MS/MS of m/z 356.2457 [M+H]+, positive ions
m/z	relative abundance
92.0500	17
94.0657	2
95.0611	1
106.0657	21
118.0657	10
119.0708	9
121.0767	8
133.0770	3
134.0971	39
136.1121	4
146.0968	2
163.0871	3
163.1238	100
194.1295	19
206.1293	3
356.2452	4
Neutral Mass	355.2372
Formula	C20H29N5O
Precursor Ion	C20H30N5O+
Fragments	194.1295 C10H16N3O+, 163.1238 C10H15N2+, 136.1121 C9H14N+, 134.0971 C9H12N+, 121.0767 C7H9N2+, 118.0657 C8H8N+, 106.0657 C7H8N+, 92.0500 C6H6N+
Rdbe	9
Smiles	CCCC(NCC1CCC(=O)N(C)C1c1cnn(C)c1)c1cccnc1
Name	(5R,6S)-1-methyl-6-(1-methyl-1H-pyrazol-4-yl)-5-({[1-(pyridin-3-yl)butyl]amino}methyl)piperidin-2-one
Instrument	Bruker timsTOF Pro 2
Collision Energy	20/40/60 eV combined
Ccs	187.4
